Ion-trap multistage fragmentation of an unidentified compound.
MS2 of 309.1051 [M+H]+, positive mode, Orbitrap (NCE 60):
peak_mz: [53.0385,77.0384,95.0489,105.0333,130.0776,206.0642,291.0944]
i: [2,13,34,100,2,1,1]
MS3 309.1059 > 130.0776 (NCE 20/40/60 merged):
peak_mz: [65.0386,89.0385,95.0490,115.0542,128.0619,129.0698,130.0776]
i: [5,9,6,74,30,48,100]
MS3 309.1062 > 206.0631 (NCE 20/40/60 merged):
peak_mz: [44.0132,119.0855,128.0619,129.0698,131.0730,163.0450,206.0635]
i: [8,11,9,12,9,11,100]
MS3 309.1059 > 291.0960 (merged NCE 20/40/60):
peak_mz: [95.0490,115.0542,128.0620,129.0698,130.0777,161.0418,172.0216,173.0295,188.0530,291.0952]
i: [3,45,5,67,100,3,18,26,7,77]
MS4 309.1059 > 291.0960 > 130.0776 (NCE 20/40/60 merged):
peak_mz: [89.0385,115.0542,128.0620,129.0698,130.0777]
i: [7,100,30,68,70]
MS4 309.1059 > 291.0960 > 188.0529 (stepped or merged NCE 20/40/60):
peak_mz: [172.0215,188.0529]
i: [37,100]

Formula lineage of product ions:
C18H17N2OS+ -(H2O)-> C18H15N2S+ -(C7H5N)-> C11H10NS+
Molecular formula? C18H16N2OS
SMILES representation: Cc1ccc(-c2csc(NC(=O)c3ccccc3)n2)c(C)c1
Structure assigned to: INH1
